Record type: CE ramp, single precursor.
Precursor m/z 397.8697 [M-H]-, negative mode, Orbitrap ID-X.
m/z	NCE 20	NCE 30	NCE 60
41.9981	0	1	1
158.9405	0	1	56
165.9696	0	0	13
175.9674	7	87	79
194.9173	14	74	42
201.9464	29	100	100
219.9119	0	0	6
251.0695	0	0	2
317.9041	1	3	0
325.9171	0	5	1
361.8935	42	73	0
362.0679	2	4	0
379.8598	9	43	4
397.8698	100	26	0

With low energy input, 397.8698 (C13H5Cl5NO3-) is the prominent product ion; with high energy input, 201.9464 (C7H2Cl2NO2-) is.
{"formula": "C13H6Cl5NO3", "smiles": "O=C(Nc1cc(Cl)cc(Cl)c1O)c1c(O)c(Cl)cc(Cl)c1Cl", "name": "Oxyclozanide"}
